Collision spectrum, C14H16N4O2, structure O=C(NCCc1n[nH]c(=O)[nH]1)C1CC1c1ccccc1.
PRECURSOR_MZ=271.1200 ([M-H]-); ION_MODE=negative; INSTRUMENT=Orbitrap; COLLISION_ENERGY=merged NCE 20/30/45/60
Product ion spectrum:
41.998: 28 = CNO-, 98.036: 40 = C3H4N3O-, 110.036: 7 = C4H4N3O-, 127.062: 10 = C4H7N4O-, 160.076: 2 = C10H10NO-, 271.119: 100 = C14H15N4O2-
